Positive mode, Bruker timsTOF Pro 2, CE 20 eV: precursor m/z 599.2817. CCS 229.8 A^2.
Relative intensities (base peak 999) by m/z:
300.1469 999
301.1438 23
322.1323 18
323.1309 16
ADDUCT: [2M+H]+
FORMULA: C15H17N5O2
FRAGMENTS: 300.1469 C15H18N5O2+
